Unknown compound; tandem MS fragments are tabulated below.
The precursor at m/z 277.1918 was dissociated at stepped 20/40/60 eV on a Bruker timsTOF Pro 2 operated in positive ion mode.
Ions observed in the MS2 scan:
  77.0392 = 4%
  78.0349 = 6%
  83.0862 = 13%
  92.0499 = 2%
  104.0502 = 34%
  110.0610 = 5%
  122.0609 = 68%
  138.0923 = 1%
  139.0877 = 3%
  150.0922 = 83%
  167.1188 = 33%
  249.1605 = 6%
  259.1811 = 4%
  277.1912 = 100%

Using [M+H]+, the arithmetic 277.1918 - 1.0073 gives 276.1845 Da for M.
Within 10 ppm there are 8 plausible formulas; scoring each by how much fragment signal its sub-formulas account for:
C16H24N2O2 +2.7 ppm, 100%
C11H25ClN6 +5.8 ppm, 65%
C9H21FN8O +8.3 ppm, 27%
A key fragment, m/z 167.1188, matches C9H15N2O+ derived from C16H24N2O2 and has no counterpart in C11H25ClN6.
We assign C16H24N2O2, which fits the MS/MS peaks best (+2.7 ppm; RDBE = 6).
Working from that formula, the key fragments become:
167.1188 C9H15N2O+, loss of C7H10O
150.0922 C9H12NO+, loss of C7H13NO
122.0609 C7H8NO+, loss of C9H17NO
104.0502 C7H6N+, loss of C9H19NO2
83.0862 C6H11+, loss of C10H14N2O2
Matched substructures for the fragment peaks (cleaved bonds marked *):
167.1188 *NCCc1cccc(OCC)n1
150.0922 *CCc1cccc(OCC)n1
122.0609 *c1cccc(OCC)n1
104.0502 *CCc1cccc(*)n1
Pretty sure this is N-[2-(6-ethoxypyridin-2-yl)ethyl]-2,4-dimethylpent-4-enamide, C16H24N2O2, SMILES C=C(C)CC(C)C(=O)NCCc1cccc(OCC)n1.
